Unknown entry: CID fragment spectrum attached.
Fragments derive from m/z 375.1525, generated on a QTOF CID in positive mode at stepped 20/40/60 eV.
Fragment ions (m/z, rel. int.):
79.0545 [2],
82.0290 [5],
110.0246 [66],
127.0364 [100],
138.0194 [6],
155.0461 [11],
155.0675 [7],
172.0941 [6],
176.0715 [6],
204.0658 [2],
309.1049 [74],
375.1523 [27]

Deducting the [M+H]+ adduct from the precursor gives 375.1525 - 1.0073 = 374.1452 Da.
Taking C20H20F2N2O3 from the 104 candidates at 10 ppm (+2.7 ppm error, RDBE 11).
Fragment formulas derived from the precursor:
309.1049 C15H15F2N2O3+, loss of C5H6
172.0941 C9H12F2N+, loss of C11H9NO3
155.0675 C9H9F2+, loss of C11H12N2O3
155.0461 C6H7N2O3+, loss of C14H14F2
138.0194 C6H4NO3+, loss of C14H17F2N
127.0364 C7H5F2+, loss of C13H16N2O3
82.0290 C4H4NO+, loss of C16H17F2NO2
Compound: N-[1-(2,6-difluorophenyl)propan-2-yl]-2-{3,5-dioxo-4-azatricyclo[5.2.1.0,2,6]dec-8-en-4-yl}acetamide. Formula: C20H20F2N2O3. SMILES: CC(Cc1c(F)cccc1F)NC(=O)CN1C(=O)C2C3C=CC(C3)C2C1=O.
Any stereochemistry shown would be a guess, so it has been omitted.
